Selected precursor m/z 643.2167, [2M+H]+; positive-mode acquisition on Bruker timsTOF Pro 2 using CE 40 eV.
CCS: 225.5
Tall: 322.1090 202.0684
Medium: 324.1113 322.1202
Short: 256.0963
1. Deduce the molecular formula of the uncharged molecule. C16H17ClFN3O
2. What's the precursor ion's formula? C32H35Cl2F2N6O2+
